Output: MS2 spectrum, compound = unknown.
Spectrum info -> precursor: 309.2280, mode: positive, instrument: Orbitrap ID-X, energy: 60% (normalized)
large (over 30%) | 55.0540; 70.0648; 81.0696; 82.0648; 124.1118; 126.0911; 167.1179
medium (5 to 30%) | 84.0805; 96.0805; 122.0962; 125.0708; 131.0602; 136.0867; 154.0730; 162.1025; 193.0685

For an [M+H]+ ion, the uncharged species has mass 309.2280 - 1.0073 = 308.2207 Da.
At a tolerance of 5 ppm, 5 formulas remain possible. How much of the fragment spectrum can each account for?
C11H29ClN8 +1.1 ppm, 21%
C16H28N4O2 -1.6 ppm, 93%
C15H32O6 +2.7 ppm, 0%
C9H25FN10O +3.4 ppm, 66%
C9H28N10S -3.9 ppm, 58%
Result: C16H28N4O2 explains the most MS/MS signal at -1.6 ppm, RDBE 5.
My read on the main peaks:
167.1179 C9H15N2O+, loss of C7H14N2O
126.0911 C7H12NO+, loss of C9H17N3O
124.1118 C8H14N+, loss of C8H15N3O2
82.0648 C5H8N+, loss of C11H21N3O2
55.0540 C4H7+, loss of C12H22N4O2
Substructures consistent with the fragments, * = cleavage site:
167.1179 *C(=O)NC1CCN(C2CC2)CC1
124.1118 *C1CCN(C2CC2)CC1
So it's NC(=O)CC1CCN(C(=O)NC2CCN(C3CC3)CC2)CC1, which fits C16H28N4O2.
